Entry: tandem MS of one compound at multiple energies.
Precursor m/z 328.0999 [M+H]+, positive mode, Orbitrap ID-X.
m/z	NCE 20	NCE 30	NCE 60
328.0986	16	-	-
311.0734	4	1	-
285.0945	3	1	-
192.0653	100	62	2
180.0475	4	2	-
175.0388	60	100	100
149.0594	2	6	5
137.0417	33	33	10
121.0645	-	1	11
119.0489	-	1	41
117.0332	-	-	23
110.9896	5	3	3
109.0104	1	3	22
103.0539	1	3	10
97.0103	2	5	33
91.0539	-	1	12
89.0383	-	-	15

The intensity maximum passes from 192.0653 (C10H10NO3+) at low energy to 175.0388 (C10H7O3+) at high energy.
{"fragments": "192.0653 C10H10NO3+, 175.0388 C10H7O3+, 137.0417 C8H9S+, 121.0645 C8H9O+, 119.0489 C8H7O+, 117.0332 C8H5O+, 109.0104 C6H5S+, 97.0103 C5H5S+", "formula": "C18H17NO3S", "smiles": "COc1cccc2cc(C(=O)NCC3(c4ccsc4)CC3)oc12"}
